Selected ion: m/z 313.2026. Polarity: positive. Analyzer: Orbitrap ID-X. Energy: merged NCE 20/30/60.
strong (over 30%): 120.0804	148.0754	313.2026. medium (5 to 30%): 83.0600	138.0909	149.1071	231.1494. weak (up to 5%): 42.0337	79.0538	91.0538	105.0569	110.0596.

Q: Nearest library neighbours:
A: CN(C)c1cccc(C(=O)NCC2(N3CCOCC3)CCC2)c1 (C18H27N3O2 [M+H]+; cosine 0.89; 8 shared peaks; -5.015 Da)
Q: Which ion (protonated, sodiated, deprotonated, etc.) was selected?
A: [M+H]+
Q: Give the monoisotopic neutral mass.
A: 312.1950
Q: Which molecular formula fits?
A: C18H24N4O
Q: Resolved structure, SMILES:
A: c1cc(C2CCCCN2C(=O)c2cccc(N(C)C)c2)n(C)n1
